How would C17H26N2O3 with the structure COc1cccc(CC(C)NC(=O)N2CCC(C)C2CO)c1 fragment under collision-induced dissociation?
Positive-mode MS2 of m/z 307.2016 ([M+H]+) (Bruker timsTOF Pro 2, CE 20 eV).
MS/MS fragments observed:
98.096 3 C6H12N+
116.107 100 C6H14NO+
121.066 2 C8H9O+
142.087 12 C7H12NO2+
149.096 19 C10H13O+
166.123 15 C10H16NO+
307.202 29 C17H27N2O3+
CCS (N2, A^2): 166.6
